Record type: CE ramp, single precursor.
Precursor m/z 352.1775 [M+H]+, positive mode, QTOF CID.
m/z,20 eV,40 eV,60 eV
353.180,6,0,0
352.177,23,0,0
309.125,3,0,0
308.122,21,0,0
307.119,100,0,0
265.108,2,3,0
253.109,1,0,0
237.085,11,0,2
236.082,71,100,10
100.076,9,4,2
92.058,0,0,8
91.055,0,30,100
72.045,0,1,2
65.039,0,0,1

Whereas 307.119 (C17H15N4O2+) is the most intense fragment under gentle conditions, 91.055 (C7H7+) prevails under harsh ones.
Fragments: 307.119 C17H15N4O2+; 236.082 C14H10N3O+; 91.055 C7H7+
Formula: C19H21N5O2
Smiles: CN(C)C(=O)CCNC(=O)c1cnc2c(cnn2Cc2ccccc2)c1
